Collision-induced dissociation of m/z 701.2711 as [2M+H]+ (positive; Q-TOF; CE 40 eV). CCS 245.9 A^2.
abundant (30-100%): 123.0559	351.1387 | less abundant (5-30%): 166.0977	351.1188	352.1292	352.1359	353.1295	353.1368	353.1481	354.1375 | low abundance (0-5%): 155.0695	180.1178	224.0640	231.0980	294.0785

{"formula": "C17H20ClFN4O", "smiles": "Cc1[nH]nc(C(=O)N2CCN(c3ccc(Cl)c(F)c3)CC2C)c1C"}
